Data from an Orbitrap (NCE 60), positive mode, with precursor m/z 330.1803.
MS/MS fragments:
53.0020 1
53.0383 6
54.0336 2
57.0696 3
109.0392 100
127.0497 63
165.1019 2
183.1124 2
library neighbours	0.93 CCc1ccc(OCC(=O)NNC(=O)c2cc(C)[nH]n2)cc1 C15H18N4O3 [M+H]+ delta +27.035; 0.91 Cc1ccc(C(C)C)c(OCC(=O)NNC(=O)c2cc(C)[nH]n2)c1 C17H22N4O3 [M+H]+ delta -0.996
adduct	[M+H]+
candidate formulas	C10H27N5O5S (-0.8 ppm), C18H26ClF2N (+2.6 ppm), C18H23N3O3 (-2.8 ppm), C9H25FN7O3P (-3.1 ppm); 17 CHNOPSFCl formulas within 5 ppm
formula	C18H23N3O3
precursor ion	C18H24N3O3+
smiles	CCC(C)n1nc(C(=O)N2CCOc3ccc(OC)cc32)cc1C
